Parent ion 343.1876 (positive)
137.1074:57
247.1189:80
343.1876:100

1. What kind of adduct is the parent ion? [M+H]+
2. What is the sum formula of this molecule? C17H22N6O2
3. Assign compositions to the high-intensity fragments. 247.1189 C12H15N4O2+; 137.1074 C8H13N2+
4. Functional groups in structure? carboxylic acid; pyridine; imidazole; pyrazole
5. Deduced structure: CCn1c(NCCCn2nc(C)cc2C)nc2cc(C(=O)O)cnc21
6. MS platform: Orbitrap ID-X
7. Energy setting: NCE 20%
